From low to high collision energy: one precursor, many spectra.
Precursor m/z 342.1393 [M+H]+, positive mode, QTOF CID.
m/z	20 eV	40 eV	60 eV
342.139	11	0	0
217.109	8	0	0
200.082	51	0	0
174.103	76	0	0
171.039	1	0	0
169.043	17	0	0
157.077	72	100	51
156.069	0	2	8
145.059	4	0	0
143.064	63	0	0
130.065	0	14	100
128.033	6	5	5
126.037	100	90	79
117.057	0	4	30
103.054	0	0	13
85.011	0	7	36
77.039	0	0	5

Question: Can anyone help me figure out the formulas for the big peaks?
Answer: 200.082 C11H10N3O+; 174.103 C10H12N3+; 169.043 C7H9N2OS+; 157.077 C10H9N2+; 143.064 C6H11N2S+; 126.037 C6H8NS+; 117.057 C8H7N+
Question: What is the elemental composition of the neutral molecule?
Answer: C17H19N5OS
Question: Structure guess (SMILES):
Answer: Cc1nc(C(C)NC(=O)NCc2ccccc2-n2cccn2)cs1
